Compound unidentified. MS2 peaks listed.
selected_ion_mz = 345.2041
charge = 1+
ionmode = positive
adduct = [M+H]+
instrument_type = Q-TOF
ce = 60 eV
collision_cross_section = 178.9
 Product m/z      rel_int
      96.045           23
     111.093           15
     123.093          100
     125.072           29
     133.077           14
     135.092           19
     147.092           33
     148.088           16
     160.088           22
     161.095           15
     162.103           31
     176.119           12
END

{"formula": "C17H24N6O2", "smiles": "Cc1nn(C)c(C)c1C1C(NCc2nc(C3CC3)no2)CC(=O)N1C"}
